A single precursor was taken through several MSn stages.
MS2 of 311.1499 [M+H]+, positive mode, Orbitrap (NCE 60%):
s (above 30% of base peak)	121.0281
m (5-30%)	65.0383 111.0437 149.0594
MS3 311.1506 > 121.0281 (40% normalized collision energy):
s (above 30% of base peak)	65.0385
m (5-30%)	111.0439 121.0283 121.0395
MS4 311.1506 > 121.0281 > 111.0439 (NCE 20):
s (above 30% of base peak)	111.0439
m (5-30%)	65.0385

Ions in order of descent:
C17H19N4O2+ -(C10H14N4)-> C7H5O2+
So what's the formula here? C17H18N4O2. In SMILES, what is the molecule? CCOc1ccc(C(=O)Nc2nc3cccnc3n2CC)cc1.
